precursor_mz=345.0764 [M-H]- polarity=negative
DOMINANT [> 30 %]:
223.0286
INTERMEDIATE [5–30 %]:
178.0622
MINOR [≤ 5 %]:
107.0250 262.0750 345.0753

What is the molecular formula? C16H15ClN4O3
Which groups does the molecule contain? amide; nitrile; benzene ring; pyrimidine; aryl chloride
What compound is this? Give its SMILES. CCn1cc(C#N)c(=O)n(CC(=O)Nc2ccc(C)cc2Cl)c1=O
Instrument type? Bruker timsTOF Pro 2
Energy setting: stepped 20/40/60 eV
Collision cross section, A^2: 188.6
